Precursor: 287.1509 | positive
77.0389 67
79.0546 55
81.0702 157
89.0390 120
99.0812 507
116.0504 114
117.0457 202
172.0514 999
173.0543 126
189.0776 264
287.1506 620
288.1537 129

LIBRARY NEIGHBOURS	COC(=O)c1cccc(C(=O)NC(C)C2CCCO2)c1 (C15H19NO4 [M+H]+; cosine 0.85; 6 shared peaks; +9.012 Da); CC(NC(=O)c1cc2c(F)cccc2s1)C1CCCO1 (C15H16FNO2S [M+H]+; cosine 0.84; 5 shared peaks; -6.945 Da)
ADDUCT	[M+H]+
CANDIDATE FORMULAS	C8H18N10S (-0.1 ppm), C15H18N4O2 (+2.3 ppm), C12H24F2O3S (+7.7 ppm), C12H22N4O2S (-9.5 ppm); 23 CHNOPSFCl formulas within 10 ppm
FORMULA	C15H18N4O2
FRAGMENTS	189.0776 C9H9N4O+, 172.0514 C9H6N3O+, 99.0812 C6H11O+
DIAGNOSTIC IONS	77.0389 = phenyl
SMILES	CC(NC(=O)c1cnn(-c2ccccc2)n1)C1CCCO1
INSTRUMENT	Bruker timsTOF Pro 2
COLLISION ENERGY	stepped 20/40/60 eV
CCS	167.9
